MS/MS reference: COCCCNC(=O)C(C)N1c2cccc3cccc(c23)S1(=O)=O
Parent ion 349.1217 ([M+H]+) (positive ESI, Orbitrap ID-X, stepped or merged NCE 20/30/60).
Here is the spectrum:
strong (>30%): 232.0428 [C12H10NO2S+] 317.0956 [C16H17N2O3S+]
medium (5-30%): 112.0757 [C6H10NO+] 113.0835 [C6H11NO+] 145.0648 155.0603 167.0731 168.0809 [C12H10N+] 187.0213
weak (<5%): 127.0543 [C10H7+] 186.0373 [C11H8NS+] 214.0323 [C12H8NOS+] 349.1217 [C17H21N2O4S+]
